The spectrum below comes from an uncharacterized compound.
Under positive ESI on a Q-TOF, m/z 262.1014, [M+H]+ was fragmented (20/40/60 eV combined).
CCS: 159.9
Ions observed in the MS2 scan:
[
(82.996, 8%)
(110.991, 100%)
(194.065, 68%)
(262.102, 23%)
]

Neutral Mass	261.0936
Precursor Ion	C13H16N3OS+
Fragments	194.065 C10H12NOS+; 110.991 C5H3OS+; 82.996 C4H3S+
Formula	C13H15N3OS
Rdbe	8
Groups	amide; piperidine; thiophene; imidazole
Smiles	O=C(c1ccsc1)N1CCCC(n2ccnc2)C1
